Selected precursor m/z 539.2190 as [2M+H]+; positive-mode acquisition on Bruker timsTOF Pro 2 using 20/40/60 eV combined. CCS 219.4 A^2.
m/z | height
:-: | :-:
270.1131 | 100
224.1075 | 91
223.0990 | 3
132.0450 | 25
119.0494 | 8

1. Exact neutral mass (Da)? 269.1052
2. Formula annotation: C16H15NO3
3. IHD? 10
4. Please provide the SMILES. c1ccc(C(=O)Nc2cccc(CC(=O)O)c2)cc1C
